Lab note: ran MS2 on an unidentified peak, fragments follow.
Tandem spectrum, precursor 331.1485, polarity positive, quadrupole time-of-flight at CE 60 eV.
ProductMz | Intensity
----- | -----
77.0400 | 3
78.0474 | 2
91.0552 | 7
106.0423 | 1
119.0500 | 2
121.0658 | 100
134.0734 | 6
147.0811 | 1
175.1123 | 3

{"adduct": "[M+H]+", "neutral_mass": "330.1402", "diagnostic_ions": "77.0400 = phenyl", "formula": "C18H22N2O2S", "rdbe": "9", "groups": "amide, methoxy, benzene ring, thiazole", "name": "1-(4-methoxyphenyl)-N-[(4-methyl-1,3-thiazol-2-yl)methyl]cyclopentane-1-carboxamide", "smiles": "COc1ccc(C2(C(=O)NCc3nc(C)cs3)CCCC2)cc1"}
